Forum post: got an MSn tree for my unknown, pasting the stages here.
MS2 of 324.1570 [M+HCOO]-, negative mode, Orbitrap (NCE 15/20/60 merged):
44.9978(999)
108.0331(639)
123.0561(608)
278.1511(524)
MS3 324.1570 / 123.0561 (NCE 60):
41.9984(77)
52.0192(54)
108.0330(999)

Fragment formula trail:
C15H22N3O5-, minus C9H15NO4 gives C6H7N2O-
MolecularFormula: C14H21N3O3. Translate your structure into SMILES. c1cnc(OC)c(NC(=O)NC2(CC)CCOCC2)c1.
